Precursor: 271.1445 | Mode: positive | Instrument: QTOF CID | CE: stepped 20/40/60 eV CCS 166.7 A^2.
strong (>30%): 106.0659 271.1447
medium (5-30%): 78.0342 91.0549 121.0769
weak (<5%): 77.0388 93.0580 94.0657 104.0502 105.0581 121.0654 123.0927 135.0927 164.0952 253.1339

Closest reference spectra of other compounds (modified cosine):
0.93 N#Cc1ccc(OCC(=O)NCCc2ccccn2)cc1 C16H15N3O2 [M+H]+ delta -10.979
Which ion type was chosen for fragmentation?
[M+H]+
exact_mass_neutral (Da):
270.1368
Which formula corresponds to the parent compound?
C16H18N2O2
Connectivity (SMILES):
c1ccc(C)c(OCC(=O)NCCc2ccccn2)c1
Compound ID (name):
2-(2-methylphenoxy)-N-[2-(pyridin-2-yl)ethyl]acetamide
